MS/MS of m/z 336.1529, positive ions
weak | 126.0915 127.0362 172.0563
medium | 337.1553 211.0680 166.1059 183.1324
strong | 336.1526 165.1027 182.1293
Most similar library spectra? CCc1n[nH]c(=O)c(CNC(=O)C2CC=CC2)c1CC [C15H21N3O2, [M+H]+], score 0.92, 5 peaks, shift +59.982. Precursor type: [M+H]+. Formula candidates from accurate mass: C16H24ClF2NO2 (-2.2 ppm), C17H19F2N3O2 (+3.3 ppm), C9H24ClF2N7S (-4.3 ppm), C11H22ClN7O3 (-4.9 ppm), C10H24F3N5S2 (+9.3 ppm); 42 CHNOPSFCl formulas within 10 ppm. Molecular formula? C17H19F2N3O2. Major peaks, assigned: 182.1293 C9H16N3O+; 165.1027 C9H13N2O+; 126.0915 C7H12NO+. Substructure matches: amide, benzene ring, aryl fluoride. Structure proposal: Cc1nnc(CC2CCC(NC(=O)Cc3c(F)cccc3F)C2)o1. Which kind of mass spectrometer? Bruker timsTOF Pro 2. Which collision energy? 20 eV. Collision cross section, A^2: 175.5.
